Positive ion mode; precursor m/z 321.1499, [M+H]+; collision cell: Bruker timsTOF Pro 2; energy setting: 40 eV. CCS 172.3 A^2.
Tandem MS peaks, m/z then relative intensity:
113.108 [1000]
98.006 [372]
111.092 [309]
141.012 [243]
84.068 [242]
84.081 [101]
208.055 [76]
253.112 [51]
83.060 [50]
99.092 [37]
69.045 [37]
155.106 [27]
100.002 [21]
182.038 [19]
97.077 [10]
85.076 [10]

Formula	C14H20N6OS
Smiles	CCN1CCN(C(=O)NCc2cscn2)CC1c1ncc[nH]1
Name	4-ethyl-3-(1H-imidazol-2-yl)-N-[(1,3-thiazol-4-yl)methyl]piperazine-1-carboxamide
